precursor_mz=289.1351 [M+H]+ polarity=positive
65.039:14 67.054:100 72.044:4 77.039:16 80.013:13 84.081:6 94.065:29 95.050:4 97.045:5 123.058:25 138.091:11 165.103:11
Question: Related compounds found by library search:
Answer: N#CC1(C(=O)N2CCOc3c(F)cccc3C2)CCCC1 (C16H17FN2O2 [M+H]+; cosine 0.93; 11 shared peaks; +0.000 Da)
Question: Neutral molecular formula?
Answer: C16H17FN2O2
Question: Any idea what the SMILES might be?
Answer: N#CC1(C(=O)N2CCOc3cccc(F)c3C2)CCCC1
Question: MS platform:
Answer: Bruker timsTOF Pro 2
Question: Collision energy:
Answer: 60 eV
Question: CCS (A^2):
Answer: 161.8
